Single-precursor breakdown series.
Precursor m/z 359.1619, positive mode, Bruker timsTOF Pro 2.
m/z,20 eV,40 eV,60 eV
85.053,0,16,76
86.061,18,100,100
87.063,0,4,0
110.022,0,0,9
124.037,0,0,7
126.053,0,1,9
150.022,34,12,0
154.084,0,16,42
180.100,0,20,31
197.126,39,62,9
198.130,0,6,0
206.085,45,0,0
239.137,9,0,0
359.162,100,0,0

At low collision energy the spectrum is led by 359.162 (C14H26F3N2O3S+); at high energy, 86.061 (C4H8NO+) takes over.
Ion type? [M+H]+
Predicted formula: C14H25F3N2O3S
Enter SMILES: CC1(C)CN(CC(F)(F)F)CCN1C(=O)CS(=O)(=O)C(C)(C)C
